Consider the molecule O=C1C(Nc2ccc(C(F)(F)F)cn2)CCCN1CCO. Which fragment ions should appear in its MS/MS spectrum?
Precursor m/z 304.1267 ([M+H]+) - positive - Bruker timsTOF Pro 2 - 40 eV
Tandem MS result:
70.065 / 9; 96.081 / 2; 106.065 / 3; 114.092 / 100
124.076 / 10; 142.087 / 4; 146.022 / 4; 187.048 / 3
200.056 / 4; 215.043 / 6; 215.080 / 28; 243.074 / 13
286.116 / 4
Collision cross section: 164.9
